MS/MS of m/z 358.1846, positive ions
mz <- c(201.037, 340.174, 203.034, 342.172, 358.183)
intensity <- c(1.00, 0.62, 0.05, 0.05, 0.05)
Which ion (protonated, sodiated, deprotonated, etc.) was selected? [M+H]+
Elemental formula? C21H27NO2S
Major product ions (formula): 340.174 C21H26NOS+; 201.037 C12H9OS+
Structure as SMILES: Cc1ccc(-c2ccsc2C(=O)NCCCC2CCCCC2O)cc1
Instrument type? Bruker timsTOF Pro 2
Which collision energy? 20 eV
Collision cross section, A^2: 189.3
